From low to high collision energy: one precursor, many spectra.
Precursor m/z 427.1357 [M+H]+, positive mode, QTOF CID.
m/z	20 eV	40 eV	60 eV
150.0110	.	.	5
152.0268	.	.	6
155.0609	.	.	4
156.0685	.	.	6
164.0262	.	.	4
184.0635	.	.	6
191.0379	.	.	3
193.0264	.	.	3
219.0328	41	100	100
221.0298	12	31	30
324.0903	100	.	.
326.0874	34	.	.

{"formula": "C22H23ClN4OS", "smiles": "Cc1c(C(=O)Nc2ccc(CN3CCSCC3)cc2)cnn1-c1cccc(Cl)c1", "name": "1-(3-chlorophenyl)-5-methyl-N-{4-[(thiomorpholin-4-yl)methyl]phenyl}-1H-pyrazole-4-carboxamide"}
